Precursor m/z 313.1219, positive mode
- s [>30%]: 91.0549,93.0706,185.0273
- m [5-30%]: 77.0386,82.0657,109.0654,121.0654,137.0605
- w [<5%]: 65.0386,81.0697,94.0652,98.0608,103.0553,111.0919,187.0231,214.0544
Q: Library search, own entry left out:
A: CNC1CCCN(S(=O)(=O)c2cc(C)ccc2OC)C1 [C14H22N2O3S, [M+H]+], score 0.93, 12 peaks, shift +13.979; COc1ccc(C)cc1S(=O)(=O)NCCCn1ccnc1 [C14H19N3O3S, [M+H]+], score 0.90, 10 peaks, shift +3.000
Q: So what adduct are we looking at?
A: [M+H]+
Q: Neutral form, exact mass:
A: 312.1144
Q: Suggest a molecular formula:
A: C14H20N2O4S
Q: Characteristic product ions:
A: 77.0386 = phenyl
Q: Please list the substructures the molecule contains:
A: amide, methoxy, sulfonamide, benzene ring, piperidine
Q: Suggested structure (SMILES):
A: COc1ccc(C)cc1S(=O)(=O)N1CCC(C(N)=O)CC1
Q: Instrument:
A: Bruker timsTOF Pro 2
Q: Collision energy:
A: 40 eV
Q: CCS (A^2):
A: 165.8
